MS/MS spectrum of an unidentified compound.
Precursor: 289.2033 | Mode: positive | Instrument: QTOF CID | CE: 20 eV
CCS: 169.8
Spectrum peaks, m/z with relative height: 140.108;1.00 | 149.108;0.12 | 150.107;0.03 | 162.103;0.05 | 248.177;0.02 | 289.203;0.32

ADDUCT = [M+H]+
FORMULA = C16H24N4O
SMILES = C1CN(Cc2nnc(C3CC3)n2C2CC2)C(C2CC2)CO1
NAME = 3-cyclopropyl-4-[(4,5-dicyclopropyl-4H-1,2,4-triazol-3-yl)methyl]morpholine
